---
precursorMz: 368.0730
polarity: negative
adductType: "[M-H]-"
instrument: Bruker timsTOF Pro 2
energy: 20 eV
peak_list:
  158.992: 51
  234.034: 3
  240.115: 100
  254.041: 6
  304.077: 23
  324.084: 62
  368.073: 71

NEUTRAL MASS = 369.0795
NEUTRAL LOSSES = CO2 (carbon dioxide) to 324.084
FORMULA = C15H16FN3O5S
RDBE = 9
SMILES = Cc1c(NS(=O)(=O)c2ccc(C(=O)O)cc2F)cnn1C1CCOC1
NAME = 3-fluoro-4-{[5-methyl-1-(oxolan-3-yl)-1H-pyrazol-4-yl]sulfamoyl}benzoic acid
